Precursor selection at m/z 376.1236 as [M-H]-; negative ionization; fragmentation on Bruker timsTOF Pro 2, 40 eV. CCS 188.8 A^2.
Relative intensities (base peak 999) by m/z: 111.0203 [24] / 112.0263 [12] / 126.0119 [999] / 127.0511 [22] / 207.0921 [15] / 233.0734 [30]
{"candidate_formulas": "C10H23ClF2N7O2P (+0.4 ppm), C19H21ClFN3O2 (+0.6 ppm), C10H22F2N5O6P (+8.8 ppm); 100 CHNOPSFCl formulas within 10 ppm", "formula": "C19H21ClFN3O2", "fragments": "233.0734 C12H10FN2O2-; 126.0119 C6H5ClN-", "name": "2-({[(4-chlorophenyl)carbamoyl]methyl}(methyl)amino)-N-[2-(4-fluorophenyl)ethyl]acetamide", "smiles": "c1cc(Cl)ccc1NC(=O)CN(C)CC(=O)NCCc1ccc(F)cc1"}
